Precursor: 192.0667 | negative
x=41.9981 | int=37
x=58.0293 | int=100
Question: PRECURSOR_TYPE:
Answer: [M-H]-
Question: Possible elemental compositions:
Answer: C10H11NO3 (+0.4 ppm), C8H13F2NS (+1.6 ppm), C5H12ClN5O (+4.9 ppm)
Question: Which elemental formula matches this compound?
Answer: C10H11NO3
Question: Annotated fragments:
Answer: 58.0293 C2H4NO-, 41.9981 CNO-
Question: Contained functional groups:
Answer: carboxylic acid, amide, benzene ring
Question: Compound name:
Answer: 4-(acetamidomethyl)benzoic acid
Question: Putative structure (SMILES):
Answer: CC(=O)NCc1ccc(C(=O)O)cc1
Question: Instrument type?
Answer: Orbitrap ID-X
Question: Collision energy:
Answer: 60% (normalized)
